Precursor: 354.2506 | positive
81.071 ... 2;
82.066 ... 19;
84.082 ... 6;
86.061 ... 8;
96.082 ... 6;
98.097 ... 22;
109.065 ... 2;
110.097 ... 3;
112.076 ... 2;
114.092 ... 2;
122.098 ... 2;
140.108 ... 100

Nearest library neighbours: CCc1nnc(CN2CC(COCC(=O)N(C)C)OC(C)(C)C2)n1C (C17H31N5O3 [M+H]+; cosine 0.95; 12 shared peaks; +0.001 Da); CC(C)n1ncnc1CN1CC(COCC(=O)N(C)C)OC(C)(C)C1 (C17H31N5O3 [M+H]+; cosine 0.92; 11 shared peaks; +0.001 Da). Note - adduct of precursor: [M+H]+. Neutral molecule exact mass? 353.2427. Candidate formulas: C17H31N5O3 (+1.8 ppm), C16H36ClN3O3 (-3.4 ppm), C11H32N9O2P (+4.7 ppm), C15H28FN9 (-5.2 ppm), C17H36FNO3S (+9.4 ppm); 16 CHNOPSFCl formulas within 10 ppm. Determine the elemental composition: C17H31N5O3. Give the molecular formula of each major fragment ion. 140.108 C8H14NO+; 98.097 C6H12N+; 96.082 C6H10N+; 86.061 C4H8NO+; 84.082 C5H10N+; 82.066 C5H8N+. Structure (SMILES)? CCn1c(C)nnc1CN1CC(COCC(=O)N(C)C)OC(C)(C)C1. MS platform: Bruker timsTOF Pro 2. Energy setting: 60 eV. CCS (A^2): 186.0.
